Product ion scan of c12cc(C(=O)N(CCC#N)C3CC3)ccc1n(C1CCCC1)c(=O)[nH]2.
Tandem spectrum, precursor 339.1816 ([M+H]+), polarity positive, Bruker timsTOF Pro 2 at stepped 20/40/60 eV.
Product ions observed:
+++ over 30%: [161.035 [C8H5N2O2+] 229.098 [C13H13N2O2+] 133.040 [C7H5N2O+]]
++ 5 to 30%: [105.046 [C6H5N2+] 339.182 [C19H23N4O2+] 271.119 [C14H15N4O2+]]
+ up to 5%: [78.034 [C5H4N+]]
Ion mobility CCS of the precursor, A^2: 189.6
